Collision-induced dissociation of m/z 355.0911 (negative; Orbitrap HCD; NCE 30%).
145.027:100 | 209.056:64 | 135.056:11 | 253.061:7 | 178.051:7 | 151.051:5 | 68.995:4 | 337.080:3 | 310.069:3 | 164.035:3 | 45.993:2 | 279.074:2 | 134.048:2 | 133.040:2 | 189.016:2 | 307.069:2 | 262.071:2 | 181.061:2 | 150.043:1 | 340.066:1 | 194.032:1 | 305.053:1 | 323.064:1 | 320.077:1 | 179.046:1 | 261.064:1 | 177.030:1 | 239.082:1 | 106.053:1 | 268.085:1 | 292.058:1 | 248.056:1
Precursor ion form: [M-H]-
How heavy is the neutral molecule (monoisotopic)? 356.0984
Possible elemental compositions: C16H15F3N2O4 (0.0 ppm), C15H26Cl2O3S (+1.1 ppm), C12H14F2N8OS (+1.2 ppm); 59 CHNOPSFCl formulas within 5 ppm
Formula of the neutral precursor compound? C16H15F3N2O4
Main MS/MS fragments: 253.061 C14H9N2O3-; 209.056 C9H9N2O4-; 178.051 C9H8NO3-; 151.051 C7H7N2O2-; 145.027 C7H4F3-; 135.056 C7H7N2O-; 68.995 CF3-
